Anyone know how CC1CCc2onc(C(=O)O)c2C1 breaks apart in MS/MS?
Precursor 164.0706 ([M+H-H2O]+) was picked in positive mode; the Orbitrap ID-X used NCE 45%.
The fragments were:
42.0337 262
56.0492 849
65.0382 592
67.0539 902 C5H7+
79.0538 263
93.0569 732 C6H7N+
95.0488 213
107.0726 395 C7H9N+
108.0804 754 C7H10N+
136.0754 999 C8H10NO+
164.0703 785 C9H10NO2+
